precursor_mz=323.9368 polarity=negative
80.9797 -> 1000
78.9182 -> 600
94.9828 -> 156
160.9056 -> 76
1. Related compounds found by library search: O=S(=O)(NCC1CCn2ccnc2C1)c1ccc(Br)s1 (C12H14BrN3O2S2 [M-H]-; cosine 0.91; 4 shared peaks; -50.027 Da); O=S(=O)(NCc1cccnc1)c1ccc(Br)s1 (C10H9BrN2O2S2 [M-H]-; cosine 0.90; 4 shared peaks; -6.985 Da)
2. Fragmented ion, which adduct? [M-H]-
3. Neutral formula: C9H12BrNO3S2
4. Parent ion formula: C9H11BrNO3S2-
5. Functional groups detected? sulfonamide; thiophene; aryl bromide
6. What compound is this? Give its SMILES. O=S(=O)(NCC1CCCO1)c1ccc(Br)s1
7. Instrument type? Orbitrap ID-X
8. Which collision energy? NCE 60
